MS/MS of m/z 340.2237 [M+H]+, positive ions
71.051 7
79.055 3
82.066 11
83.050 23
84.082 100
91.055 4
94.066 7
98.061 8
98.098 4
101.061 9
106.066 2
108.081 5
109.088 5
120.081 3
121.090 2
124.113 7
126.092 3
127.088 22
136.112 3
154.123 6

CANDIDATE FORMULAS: C10H29N9O2S (-0.2 ppm), C17H29N3O4 (+1.8 ppm), C12H30ClN7O2 (+4.3 ppm), C17H32ClF2NO (+7.0 ppm), C16H32F2NO2P (+7.5 ppm); 23 CHNOPSFCl formulas within 10 ppm
FORMULA: C17H29N3O4
FRAGMENTS: 127.088 C6H11N2O+, 101.061 C5H9O2+, 84.082 C5H10N+, 83.050 C5H7O+, 82.066 C5H8N+
SMILES: CC(=O)N1CCC(NC(=O)N2CC(C)(C)OC3(CCOC3)C2)CC1
INSTRUMENT: Bruker timsTOF Pro 2
COLLISION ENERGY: 60 eV
CCS: 175.0
